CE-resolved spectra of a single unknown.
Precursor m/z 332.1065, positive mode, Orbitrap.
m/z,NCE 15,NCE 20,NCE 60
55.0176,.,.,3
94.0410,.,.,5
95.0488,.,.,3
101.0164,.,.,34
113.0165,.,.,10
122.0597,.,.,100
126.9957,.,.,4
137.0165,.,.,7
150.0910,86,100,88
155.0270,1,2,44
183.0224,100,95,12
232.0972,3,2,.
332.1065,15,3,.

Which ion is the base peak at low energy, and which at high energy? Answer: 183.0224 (C7H7N2O2S+) and 122.0597 (C7H8NO+), respectively.
Q: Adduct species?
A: [M+H]+
Q: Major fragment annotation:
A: 183.0224 C7H7N2O2S+; 155.0270 C6H7N2OS+; 150.0910 C9H12NO+; 122.0597 C7H8NO+; 113.0165 C4H5N2S+; 101.0164 C3H5N2S+
Q: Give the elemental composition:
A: C16H17N3O3S
Q: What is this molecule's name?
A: 1-(4-ethoxyphenyl)-5-oxo-N-(1,3-thiazol-2-yl)pyrrolidine-3-carboxamide
Q: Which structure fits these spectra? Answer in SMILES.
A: C(=O)(Nc1nccs1)C1CC(=O)N(c2ccc(OCC)cc2)C1
